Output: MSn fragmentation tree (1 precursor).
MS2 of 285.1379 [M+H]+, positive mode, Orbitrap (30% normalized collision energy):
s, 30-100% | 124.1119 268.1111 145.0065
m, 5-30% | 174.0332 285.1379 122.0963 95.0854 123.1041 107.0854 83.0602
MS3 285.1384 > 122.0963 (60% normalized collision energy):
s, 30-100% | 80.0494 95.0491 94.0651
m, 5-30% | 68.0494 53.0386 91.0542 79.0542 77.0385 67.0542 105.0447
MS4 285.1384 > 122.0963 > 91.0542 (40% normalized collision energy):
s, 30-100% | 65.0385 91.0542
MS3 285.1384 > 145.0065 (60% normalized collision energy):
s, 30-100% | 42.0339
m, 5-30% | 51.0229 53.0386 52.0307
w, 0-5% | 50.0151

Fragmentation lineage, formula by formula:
C12H21N4O2S+ -(C4H9N3O2S)-> C8H12N+ -(CH5N)-> C7H7+
C12H21N4O2S+ -(C8H16N2)-> C4H5N2O2S+
{"formula": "C12H20N4O2S", "smiles": "O=S(=O)(c1cn[nH]c1C)N1CC2CCCC(N)C2C1"}
